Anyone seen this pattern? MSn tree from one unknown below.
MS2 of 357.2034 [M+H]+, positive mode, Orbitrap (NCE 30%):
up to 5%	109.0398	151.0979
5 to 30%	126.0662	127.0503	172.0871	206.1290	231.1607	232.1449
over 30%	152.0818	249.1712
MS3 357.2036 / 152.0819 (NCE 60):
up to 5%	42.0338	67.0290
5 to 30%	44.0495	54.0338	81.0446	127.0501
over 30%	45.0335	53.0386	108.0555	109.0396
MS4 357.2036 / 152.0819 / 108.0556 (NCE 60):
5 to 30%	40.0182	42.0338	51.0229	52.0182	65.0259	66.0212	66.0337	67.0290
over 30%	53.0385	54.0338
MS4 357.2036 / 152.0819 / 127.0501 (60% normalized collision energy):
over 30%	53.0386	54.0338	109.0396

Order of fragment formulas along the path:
C18H25N6O2+, minus C11H15N3O gives C7H10N3O+, minus C2H4O gives C5H6N3+
formula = C18H24N6O2
smiles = Cc1cn[nH]c1C(=O)N1CCN(C(=O)c2[nH]ncc2C)C2CCCCC21
